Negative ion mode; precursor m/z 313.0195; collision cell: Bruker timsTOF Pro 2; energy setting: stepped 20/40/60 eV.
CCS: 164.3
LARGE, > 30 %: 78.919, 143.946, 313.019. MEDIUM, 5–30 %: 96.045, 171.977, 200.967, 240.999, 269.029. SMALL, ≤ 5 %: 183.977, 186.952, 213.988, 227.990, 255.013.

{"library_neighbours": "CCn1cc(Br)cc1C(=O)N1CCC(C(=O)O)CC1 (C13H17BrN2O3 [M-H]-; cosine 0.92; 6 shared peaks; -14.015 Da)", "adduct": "[M-H]-", "formula": "C12H15BrN2O3", "fragments": "269.029 C11H14BrN2O-; 240.999 C9H10BrN2O-; 143.946 C4H3BrN-; 96.045 C5H6NO-; 78.919 Br-", "neutral_losses": "CO2 (carbon dioxide) to 269.029", "groups": "carboxylic acid; amide; aryl bromide", "smiles": "C=CCN(CC(=O)O)C(=O)c1cc(Br)cn1CC"}
